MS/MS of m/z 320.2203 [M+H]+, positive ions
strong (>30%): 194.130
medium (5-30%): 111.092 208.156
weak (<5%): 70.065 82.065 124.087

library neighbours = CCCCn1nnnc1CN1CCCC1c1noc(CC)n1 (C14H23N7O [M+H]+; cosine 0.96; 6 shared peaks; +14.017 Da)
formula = C15H25N7O
rdbe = 7
groups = tertiary amine; pyrrolidine
smiles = CCCCn1nnnc1CN1CCCC1c1noc(C(C)C)n1
instrument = Bruker timsTOF Pro 2
collision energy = 20/40/60 eV combined
ccs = 178.6
